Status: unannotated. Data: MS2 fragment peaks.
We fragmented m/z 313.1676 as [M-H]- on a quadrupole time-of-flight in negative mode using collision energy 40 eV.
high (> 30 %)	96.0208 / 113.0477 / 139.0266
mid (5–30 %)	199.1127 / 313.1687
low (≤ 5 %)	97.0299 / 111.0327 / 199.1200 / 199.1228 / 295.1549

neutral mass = 314.1743
precursor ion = C17H21N4O2-
fragments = 199.1127 C14H15O-; 139.0266 C4H3N4O2-; 113.0477 C3H5N4O-; 96.0208 C3H2N3O-
formula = C17H22N4O2
rdbe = 9
groups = amide; benzene ring
smiles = Cc1ccccc1C1(C(=O)NCc2n[nH]c(=O)[nH]2)CCCCC1
